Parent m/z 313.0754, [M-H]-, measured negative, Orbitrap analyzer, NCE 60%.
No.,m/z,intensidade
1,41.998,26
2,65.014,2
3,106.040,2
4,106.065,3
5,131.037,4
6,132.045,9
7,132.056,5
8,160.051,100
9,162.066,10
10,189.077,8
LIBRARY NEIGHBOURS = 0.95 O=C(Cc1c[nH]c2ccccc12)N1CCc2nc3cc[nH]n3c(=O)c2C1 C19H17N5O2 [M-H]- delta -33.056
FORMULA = C15H14N4O2S
DIAGNOSTIC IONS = 41.998 = cyanate
SMILES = O=C(Cc1cccs1)N1CCc2nc3cc[nH]n3c(=O)c2C1
NAME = 7-[2-(2-thienyl)acetyl]-5,6,7,8-tetrahydropyrazolo[1,5-a]pyrido[4,3-d]pyrimidin-9(1H)-one
